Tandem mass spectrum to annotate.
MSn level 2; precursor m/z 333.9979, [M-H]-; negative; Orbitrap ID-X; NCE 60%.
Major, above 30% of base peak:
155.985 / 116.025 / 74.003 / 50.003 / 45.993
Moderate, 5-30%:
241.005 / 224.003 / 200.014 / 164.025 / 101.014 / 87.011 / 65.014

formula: C12H6ClN5O5
groups: aniline nitrogen, nitro, benzene ring, aryl chloride
name: HIF-2alpha-IN-3
smiles: o1nc2ccc(Nc3ccc(Cl)c([N+](=O)[O-])c3)c([N+](=O)[O-])c2n1
